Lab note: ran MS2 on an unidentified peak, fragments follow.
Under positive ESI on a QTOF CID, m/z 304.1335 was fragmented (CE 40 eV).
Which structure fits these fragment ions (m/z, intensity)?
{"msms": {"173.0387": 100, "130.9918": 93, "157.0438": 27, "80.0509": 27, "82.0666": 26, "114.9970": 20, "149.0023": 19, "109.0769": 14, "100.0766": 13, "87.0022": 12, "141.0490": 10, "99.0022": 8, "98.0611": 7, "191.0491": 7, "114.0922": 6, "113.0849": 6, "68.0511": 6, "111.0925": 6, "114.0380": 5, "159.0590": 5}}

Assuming [M+H]+, subtracting the adduct gives 304.1335 - 1.0073 = 303.1262 Da for the neutral.
Against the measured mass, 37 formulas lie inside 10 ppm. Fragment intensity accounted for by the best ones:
C12H21N3O4S +3.1 ppm, 83%
C11H23ClFNO5 +4.4 ppm, 66%
C10H23FNO6P +5.0 ppm, 74%
C10H24ClFN3O2P -5.4 ppm, 49%
The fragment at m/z 111.0925 argues against C10H23FNO6P, since only C12H21N3O4S gives a fit, namely C6H11N2+.
Best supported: C12H21N3O4S, mass error +3.1 ppm, RDBE 4.
Fragment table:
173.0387 C6H9N2O2S+, loss of C6H13NO2
157.0438 C6H9N2OS+, loss of C6H13NO3
130.9918 C3H3N2O2S+, loss of C9H19NO2
114.9970 C3H3N2OS+, loss of C9H19NO3
109.0769 C6H9N2+, loss of C6H13NO4S
100.0766 C5H10NO+, loss of C7H12N2O3S
87.0022 C2H3N2S+, loss of C10H19NO4
82.0666 C5H8N+, loss of C7H14N2O4S
80.0509 C5H6N+, loss of C7H16N2O4S
Product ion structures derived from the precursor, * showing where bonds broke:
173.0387 *S(=O)(=O)c1cn(C(C)C)cn1
130.9918 *n1cnc(S(*)(=O)=O)c1
109.0769 *c1cn(C(C)C)cn1
This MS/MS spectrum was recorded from COC1CC(CO)N(S(=O)(=O)c2cn(C(C)C)cn2)C1, which has the formula C12H21N3O4S.
This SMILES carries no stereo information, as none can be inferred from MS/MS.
